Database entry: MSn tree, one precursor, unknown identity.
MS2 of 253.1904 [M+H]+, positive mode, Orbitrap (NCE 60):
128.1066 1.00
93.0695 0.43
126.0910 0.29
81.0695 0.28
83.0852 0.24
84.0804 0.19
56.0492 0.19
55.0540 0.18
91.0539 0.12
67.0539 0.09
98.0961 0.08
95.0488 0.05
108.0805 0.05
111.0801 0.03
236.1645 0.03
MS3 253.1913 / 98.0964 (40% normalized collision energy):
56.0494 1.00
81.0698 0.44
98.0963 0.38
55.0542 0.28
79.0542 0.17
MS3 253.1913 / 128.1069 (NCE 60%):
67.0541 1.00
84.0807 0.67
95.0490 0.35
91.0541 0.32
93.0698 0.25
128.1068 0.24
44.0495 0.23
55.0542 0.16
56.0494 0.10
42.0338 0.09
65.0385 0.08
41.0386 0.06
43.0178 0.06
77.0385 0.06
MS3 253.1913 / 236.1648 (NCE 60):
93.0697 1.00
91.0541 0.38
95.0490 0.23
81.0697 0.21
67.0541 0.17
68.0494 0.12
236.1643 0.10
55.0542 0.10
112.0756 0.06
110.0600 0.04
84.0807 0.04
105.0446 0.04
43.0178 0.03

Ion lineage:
C14H25N2O2+, minus C8H13NO2 gives C6H12N+
C14H25N2O2+, minus C7H11NO gives C7H14NO+
C14H25N2O2+, minus H3N gives C14H22NO2+
Molecular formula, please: C14H24N2O2. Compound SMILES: NC1CCCC(C(=O)N2C3CCC2CC(O)C3)C1.
